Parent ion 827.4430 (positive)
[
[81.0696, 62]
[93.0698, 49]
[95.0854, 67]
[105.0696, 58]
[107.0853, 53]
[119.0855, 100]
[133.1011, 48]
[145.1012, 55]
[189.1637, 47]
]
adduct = [M+H]+
formula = C42H66O16
smiles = CC1(C)CCC2(C(=O)OC3OC(CO)C(O)C(O)C3O)CCC3(C)C(=CCC4C5(C)CCC(OC6OC(C(=O)O)C(O)C(O)C6O)C(CO)(CO)C5CCC43C)C2C1
instrument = Orbitrap ID-X
collision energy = NCE 60
